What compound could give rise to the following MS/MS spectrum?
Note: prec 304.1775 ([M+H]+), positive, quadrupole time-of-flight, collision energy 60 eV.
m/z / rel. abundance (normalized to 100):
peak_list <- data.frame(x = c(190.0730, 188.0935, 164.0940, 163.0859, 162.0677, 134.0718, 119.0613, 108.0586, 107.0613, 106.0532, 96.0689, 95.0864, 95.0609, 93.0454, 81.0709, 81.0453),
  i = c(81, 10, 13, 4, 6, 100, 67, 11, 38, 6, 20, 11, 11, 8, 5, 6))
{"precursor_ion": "C15H22N5O2+", "fragments": "190.0730 C8H8N5O+; 188.0935 C9H10N5+; 164.0940 C7H10N5+; 162.0677 C8H8N3O+; 134.0718 C7H8N3+; 108.0586 C7H8O+; 95.0864 C7H11+; 81.0453 C4H5N2+", "formula": "C15H21N5O2", "groups": "amide; alcohol; imidazole; pyrazole", "smiles": "Cn1ccnc1-c1cc(NC(=O)CC2(O)CCCCC2)[nH]n1"}
